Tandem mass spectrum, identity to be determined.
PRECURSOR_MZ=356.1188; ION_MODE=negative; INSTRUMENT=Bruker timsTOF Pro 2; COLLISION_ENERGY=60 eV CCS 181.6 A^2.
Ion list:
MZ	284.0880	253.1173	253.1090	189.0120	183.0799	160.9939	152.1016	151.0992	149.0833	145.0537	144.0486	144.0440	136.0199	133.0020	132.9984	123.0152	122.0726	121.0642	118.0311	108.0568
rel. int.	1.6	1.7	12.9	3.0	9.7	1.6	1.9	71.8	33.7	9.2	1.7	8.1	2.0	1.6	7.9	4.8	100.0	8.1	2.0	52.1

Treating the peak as [M-H]- leaves a neutral of 356.1188 + 1.0073 = 357.1261 Da.
75 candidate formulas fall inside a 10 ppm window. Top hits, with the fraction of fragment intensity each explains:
C17H19N5O2S +0.4 ppm, 98%
C9H21ClFN9OS -0.4 ppm, 99%
C12H22F2N3O5P -1.2 ppm, 99%
C12H19F4N5OS +4.0 ppm, 100%
Fragments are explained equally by C17H19N5O2S and C12H19F4N5OS; identified formula C17H19N5O2S (+0.4 ppm, RDBE 11).
Peak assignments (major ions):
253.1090 C14H13N4O-, loss of C3H5NOS
151.0992 C7H11N4-, loss of C10H7NO2S
149.0833 C7H9N4-, loss of C10H9NO2S
122.0726 C6H8N3-, loss of C11H10N2O2S
108.0568 C5H6N3-, loss of C12H12N2O2S
Substructure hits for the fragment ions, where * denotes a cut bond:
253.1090 *c1ccc(C(=O)N2CCC(c3n[nH]c(C)n3)C2)cc1*
151.0992 *N1CCC(c2n[nH]c(C)n2)C1
149.0833 *N1CCC(c2n[nH]c(C)n2)C1
Hence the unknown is Cc1nc(C2CCN(C(=O)c3ccc4c(c3)NC(=O)C(C)S4)C2)n[nH]1, corresponding to C17H19N5O2S.
